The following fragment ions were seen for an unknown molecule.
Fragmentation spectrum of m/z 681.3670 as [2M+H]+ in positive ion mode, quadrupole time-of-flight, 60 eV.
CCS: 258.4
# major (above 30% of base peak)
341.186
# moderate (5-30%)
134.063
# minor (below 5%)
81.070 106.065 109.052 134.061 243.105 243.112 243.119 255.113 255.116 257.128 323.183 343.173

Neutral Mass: 340.1787
Precursor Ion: C40H49N4O6+
Fragments: 341.186 C20H25N2O3+; 106.065 C7H8N+
Formula: C20H24N2O3
Smiles: O=C(CCc1cccnc1)Nc1ccc(OCC2CCOCC2)cc1
